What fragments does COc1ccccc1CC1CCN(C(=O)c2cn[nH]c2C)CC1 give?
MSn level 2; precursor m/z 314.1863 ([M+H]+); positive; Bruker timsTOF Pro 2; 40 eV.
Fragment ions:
91.055, 10 C7H7+
93.070, 2 C7H9+
98.097, 3 C6H12N+
109.040, 100 C5H5N2O+
121.065, 17 C8H9O+
147.081, 4 C10H11O+
206.154, 28 C13H20NO+
Collision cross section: 182.2
